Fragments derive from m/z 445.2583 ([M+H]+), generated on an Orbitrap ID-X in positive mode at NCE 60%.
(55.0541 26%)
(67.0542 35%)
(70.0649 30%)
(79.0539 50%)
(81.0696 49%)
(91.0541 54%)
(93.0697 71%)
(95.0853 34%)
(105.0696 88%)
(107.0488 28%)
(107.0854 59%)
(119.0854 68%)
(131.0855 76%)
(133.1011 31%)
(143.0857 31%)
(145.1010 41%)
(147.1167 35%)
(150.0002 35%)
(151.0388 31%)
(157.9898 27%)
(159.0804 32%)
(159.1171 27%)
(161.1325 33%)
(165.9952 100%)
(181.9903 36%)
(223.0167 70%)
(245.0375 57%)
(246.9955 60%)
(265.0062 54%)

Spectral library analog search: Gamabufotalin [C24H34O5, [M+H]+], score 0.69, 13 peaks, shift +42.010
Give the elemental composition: C26H36O6
What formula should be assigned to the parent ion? C26H37O6+
Compound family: Lipids and lipid-like molecules > Steroids and steroid derivatives > Steroid lactones
NP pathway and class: Terpenoids / Steroids / Bufadienolides
Structural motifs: ester, alcohol, steroid-type tetracycle
Structure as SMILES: c1cc(=O)occ1C1C(OC(C)=O)CC2(O)C3CCC4CC(O)CCC4(C)C3CCC12C
Molecule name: Bufotalin
From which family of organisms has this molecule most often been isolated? Bufonidae
